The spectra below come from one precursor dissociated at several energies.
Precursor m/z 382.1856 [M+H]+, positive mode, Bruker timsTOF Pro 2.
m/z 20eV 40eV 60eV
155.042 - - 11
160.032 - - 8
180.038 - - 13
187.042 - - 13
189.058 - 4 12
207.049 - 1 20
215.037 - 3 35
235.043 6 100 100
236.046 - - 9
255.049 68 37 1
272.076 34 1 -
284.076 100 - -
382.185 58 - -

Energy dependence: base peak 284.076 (C11H9F3N5O+) at low CE -> 235.043 (C10H5F2N4O+) at high CE.
1. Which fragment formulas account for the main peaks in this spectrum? 284.076 C11H9F3N5O+; 272.076 C10H9F3N5O+; 255.049 C10H6F3N4O+; 235.043 C10H5F2N4O+; 215.037 C10H4FN4O+
2. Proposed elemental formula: C18H22F3N5O
3. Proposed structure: CC(C)C1N(C(=O)Nc2ccn(-c3ncccc3C(F)(F)F)n2)CC1(C)C
